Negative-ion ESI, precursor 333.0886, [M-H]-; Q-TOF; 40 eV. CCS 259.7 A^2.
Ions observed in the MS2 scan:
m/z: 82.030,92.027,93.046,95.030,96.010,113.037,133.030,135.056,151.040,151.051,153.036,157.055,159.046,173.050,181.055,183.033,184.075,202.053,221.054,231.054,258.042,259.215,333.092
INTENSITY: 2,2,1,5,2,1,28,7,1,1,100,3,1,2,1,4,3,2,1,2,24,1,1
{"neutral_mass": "334.0965", "precursor_ion": "C16H14FN2O5-", "fragments": "258.042 C13H8NO5-, 153.036 C8H6FO2-, 135.056 C7H7N2O-", "formula": "C16H15FN2O5", "rdbe": "10", "groups": "ester; amide; imide; methoxy; benzene ring; aryl fluoride", "name": "methyl 4-[cyclopropyl(2,5-dioxopyrrolidin-3-yl)carbamoyl]-3-fluorobenzoate", "smiles": "COC(=O)c1ccc(C(=O)N(C2CC2)C2CC(=O)NC2=O)c(F)c1"}
